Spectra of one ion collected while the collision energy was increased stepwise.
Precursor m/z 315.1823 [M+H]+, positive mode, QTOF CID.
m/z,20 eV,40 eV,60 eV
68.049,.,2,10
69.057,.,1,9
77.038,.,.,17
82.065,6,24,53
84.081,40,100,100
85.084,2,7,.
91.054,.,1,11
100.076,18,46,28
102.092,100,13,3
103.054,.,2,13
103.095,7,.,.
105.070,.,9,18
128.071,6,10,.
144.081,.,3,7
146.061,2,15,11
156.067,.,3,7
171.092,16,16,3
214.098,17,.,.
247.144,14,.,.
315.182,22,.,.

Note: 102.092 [C5H12NO+] is the top peak at low CE, replaced by 84.081 [C5H10N+] once the energy is high.
fragments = 247.144 C14H19N2O2+; 214.098 C12H12N3O+; 171.092 C11H11N2+; 146.061 C9H8NO+; 105.070 C8H9+; 103.054 C8H7+; 102.092 C5H12NO+; 100.076 C5H10NO+
formula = C17H22N4O2
smiles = CC1(O)CCN(C(=O)NCc2cccc(Cn3cccn3)c2)C1
